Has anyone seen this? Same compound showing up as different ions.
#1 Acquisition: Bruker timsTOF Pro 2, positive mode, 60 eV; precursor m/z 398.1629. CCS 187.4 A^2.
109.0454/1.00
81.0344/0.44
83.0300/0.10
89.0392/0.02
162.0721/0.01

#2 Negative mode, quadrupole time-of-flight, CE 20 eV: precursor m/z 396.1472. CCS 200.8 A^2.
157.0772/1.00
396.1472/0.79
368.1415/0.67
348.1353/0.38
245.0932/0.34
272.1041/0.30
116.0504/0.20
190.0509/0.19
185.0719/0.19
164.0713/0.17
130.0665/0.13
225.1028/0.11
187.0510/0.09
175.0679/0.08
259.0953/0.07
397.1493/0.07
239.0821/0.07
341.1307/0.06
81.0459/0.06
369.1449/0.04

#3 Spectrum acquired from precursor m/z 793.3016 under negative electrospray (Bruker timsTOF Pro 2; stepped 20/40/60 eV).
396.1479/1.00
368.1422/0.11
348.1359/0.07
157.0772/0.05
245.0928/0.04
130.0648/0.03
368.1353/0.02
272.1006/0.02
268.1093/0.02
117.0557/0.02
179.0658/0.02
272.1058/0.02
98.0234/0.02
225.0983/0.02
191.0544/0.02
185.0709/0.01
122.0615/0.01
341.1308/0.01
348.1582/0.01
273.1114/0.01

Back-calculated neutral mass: 397.1556 from 398.1629 as [M+H]+; 397.1545 from 396.1472 as [M-H]-; 397.1544 from 793.3016 as [2M-H]-.
FORMULA	C20H20FN5O3
FRAGMENTS	from the [M-H]- precursor, 190.0509 C10H8NO3-; 164.0713 C9H10NO2-; 157.0772 C10H9N2-; 130.0665 C9H8N-; 116.0504 C8H6N-
SMILES	Cc1c(NC(=O)C2CC(=O)N(Cc3ccco3)C2)nnn1Cc1ccccc1F
